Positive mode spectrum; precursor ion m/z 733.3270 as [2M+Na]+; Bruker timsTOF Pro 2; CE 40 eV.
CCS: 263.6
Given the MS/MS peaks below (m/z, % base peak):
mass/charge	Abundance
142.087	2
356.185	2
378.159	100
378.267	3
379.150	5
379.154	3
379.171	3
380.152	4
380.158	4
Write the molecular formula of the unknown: C20H22FN3O2
Please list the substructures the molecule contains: amide; tertiary amine; benzene ring; piperidine; aryl fluoride
In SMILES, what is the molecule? NC(=O)c1ccc(F)c(NC(=O)C2CCCN(Cc3ccccc3)C2)c1
